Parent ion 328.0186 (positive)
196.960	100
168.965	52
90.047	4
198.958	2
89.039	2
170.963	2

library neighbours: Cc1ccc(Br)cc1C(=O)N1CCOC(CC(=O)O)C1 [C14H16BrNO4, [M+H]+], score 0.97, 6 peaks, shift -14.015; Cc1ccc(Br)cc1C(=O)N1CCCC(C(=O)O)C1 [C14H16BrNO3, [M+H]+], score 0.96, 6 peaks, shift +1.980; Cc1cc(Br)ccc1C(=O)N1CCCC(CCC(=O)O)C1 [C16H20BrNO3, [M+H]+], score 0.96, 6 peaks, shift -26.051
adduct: [M+H]+
formula: C13H14BrNO4
fragments: 196.960 C8H6BrO+; 168.965 C7H6Br+; 90.047 C7H6+
groups: carboxylic acid; amide; benzene ring; morpholine; aryl bromide
smiles: Cc1cc(Br)ccc1C(=O)N1CCOC(C(=O)O)C1
instrument: Bruker timsTOF Pro 2
collision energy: 40 eV
ccs: 163.0
